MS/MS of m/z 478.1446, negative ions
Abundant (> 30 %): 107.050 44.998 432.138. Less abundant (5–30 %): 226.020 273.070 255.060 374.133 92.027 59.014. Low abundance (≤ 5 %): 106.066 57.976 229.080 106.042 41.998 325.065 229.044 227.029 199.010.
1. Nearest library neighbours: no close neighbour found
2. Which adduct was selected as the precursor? [M+HCOO]-
3. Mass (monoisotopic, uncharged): 433.1460
4. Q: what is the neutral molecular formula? C24H23N3O3S
5. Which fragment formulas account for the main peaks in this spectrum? 432.138 C24H22N3O3S-, 374.133 C22H20N3OS-, 273.070 C14H13N2O2S-, 255.060 C14H11N2OS-, 226.020 C12H6N2OS-, 107.050 C7H7O-, 92.027 C6H4O-, 59.014 C2H3O2-
6. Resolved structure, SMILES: CCN1C(=O)c2cccnc2Sc2cc(CNC(=O)COc3cccc(C)c3)ccc21
7. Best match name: N-[(6-ETHYL-5-OXO-5,6-DIHYDROPYRIDO[2,3-B][1,5]BENZOTHIAZEPIN-9-YL)METHYL]-2-(3-METHYLPHENOXY)ACETAMIDE
8. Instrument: Orbitrap ID-X, MSn scans merged into one pseudo-MS2
9. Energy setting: merged NCE 15/20/40/60
